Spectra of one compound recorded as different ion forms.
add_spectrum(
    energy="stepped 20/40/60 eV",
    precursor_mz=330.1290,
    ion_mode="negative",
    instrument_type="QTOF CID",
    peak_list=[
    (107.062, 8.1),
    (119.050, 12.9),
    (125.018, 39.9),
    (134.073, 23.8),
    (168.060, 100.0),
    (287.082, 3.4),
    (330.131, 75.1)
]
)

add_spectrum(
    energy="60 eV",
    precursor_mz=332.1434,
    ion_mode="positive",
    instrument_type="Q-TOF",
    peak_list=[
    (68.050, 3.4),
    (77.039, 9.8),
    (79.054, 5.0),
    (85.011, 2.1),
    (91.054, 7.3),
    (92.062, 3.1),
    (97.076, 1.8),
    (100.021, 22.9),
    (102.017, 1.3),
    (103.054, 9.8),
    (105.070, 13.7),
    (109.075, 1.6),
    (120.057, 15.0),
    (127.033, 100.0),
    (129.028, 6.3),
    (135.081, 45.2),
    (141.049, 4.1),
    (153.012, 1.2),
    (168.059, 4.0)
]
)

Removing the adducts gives 331.1363 from 330.1290 as [M-H]-; 331.1361 from 332.1434 as [M+H]+.
Formula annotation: C17H21N3O2S. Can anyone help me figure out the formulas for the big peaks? from the [M-H]- precursor, 168.060 C7H10N3S-; 125.018 C5H5N2S-; 119.050 C8H7O-. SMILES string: COc1cc(CC(=O)Nc2nc3c(s2)CN(C)CC3)ccc1C.
